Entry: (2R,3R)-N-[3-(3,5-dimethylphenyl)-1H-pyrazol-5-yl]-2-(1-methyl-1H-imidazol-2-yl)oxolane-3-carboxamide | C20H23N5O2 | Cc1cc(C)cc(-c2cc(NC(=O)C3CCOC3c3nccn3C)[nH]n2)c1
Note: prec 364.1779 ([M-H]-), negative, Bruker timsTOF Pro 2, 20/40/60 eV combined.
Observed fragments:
#1 134.0355; I=2 = C6H4N3O-
#2 186.1040; I=35 = C11H12N3-
#3 212.0828; I=32 = C12H10N3O-
#4 252.1147; I=5 = C15H14N3O-
#5 278.1420; I=2 = C16H16N5-
#6 334.1686; I=29 = C19H20N5O-
#7 364.1788; I=100 = C20H22N5O2-
Ion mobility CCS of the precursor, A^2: 201.4
